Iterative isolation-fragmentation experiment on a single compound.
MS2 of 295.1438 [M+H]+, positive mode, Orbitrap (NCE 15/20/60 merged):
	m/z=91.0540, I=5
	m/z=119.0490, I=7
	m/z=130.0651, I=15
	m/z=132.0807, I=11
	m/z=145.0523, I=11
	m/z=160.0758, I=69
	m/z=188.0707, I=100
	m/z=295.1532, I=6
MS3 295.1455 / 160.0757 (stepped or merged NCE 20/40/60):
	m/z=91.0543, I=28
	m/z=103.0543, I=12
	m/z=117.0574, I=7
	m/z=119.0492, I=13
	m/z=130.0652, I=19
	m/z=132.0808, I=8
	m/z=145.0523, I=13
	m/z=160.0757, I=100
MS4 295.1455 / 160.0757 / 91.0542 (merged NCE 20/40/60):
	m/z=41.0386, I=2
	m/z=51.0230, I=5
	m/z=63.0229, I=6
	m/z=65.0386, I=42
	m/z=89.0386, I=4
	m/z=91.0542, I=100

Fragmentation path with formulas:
C18H19N2O2+, minus C8H9NO gives C10H10NO+, minus C3H3NO gives C7H7+
FORMULA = C18H18N2O2
SMILES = c1ccccc1CNC(=O)CN1CCc2ccccc2C1=O
